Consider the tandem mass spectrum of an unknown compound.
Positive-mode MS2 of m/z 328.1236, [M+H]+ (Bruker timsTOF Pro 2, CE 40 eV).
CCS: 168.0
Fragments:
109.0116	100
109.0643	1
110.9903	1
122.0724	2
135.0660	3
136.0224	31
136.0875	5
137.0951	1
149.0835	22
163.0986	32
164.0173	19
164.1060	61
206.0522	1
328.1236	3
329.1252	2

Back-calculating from [M+H]+, 328.1236 - 1.0073 yields a neutral mass of 327.1163 Da.
Of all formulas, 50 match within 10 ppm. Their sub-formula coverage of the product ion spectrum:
C11H12F3N9 -1.4 ppm, 99%
C16H17N5OS +2.9 ppm, 99%
C12H17N5O6 -4.8 ppm, 99%
C13H15F2N5O3 +6.2 ppm, 99%
C11H17F4N5S +6.9 ppm, 99%
No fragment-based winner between C16H17N5OS and C11H12F3N9; C16H17N5OS is assigned (+2.9 ppm, RDBE 11).
Annotated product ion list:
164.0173 C8H6NOS+, loss of C8H12N4
163.0986 C8H11N4+, loss of C8H7NOS
149.0835 C7H9N4+, loss of C9H9NOS
136.0875 C7H10N3+, loss of C9H8N2OS
136.0224 C7H6NS+, loss of C9H12N4O
Identified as c1csc(-c2nc(CN3CCn4c(nnc4C4CC4)C3)co2)c1 (molecular formula C16H17N5OS).
